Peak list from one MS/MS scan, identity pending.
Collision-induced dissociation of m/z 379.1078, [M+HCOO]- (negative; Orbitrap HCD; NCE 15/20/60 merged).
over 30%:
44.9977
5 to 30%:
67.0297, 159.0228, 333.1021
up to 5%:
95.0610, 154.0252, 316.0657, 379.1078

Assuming [M+HCOO]-, what neutral mass results? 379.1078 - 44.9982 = 334.1096 Da.
Of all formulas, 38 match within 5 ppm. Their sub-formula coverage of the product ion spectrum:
C13H20F2N4S2 -0.4 ppm, 100%
C15H18N4O3S -1.1 ppm, 100%
C9H17F3N4O6 -1.3 ppm, 99%
C12H16F2N4O5 +2.2 ppm, 99%
C10H21F3N4OS2 -3.9 ppm, 100%
Coverage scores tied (C15H18N4O3S, C13H20F2N4S2); formula set to C15H18N4O3S (-1.1 ppm, RDBE 9).
Interpreting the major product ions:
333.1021 C15H17N4O3S-, loss of formic acid from the adduct (CH2O2)
159.0228 C5H7N2O2S-, loss of C11H12N2O3
67.0297 C3H3N2-, loss of C13H16N2O5S
Candidate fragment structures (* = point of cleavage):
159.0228 *S(=O)(=O)c1cnn(CC)c1
67.0297 *c1cnn(*)c1
The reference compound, CCn1cc(S(=O)(=O)N2CCCc3c(C(N)=O)cccc32)cn1, has the formula C15H18N4O3S.
